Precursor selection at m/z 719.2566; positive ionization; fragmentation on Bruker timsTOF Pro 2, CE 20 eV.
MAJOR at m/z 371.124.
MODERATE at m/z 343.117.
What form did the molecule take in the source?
[2M+Na]+
So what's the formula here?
C18H16N6O2
Main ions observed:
371.124 C18H16N6NaO2+
What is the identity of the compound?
2-{[5-(4-methoxyphenyl)-1,2,4-oxadiazol-3-yl]methyl}-5-(4-methylphenyl)-2H-1,2,3,4-tetrazole
Assigned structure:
COc1ccc(-c2nc(Cn3nnc(-c4ccc(C)cc4)n3)no2)cc1
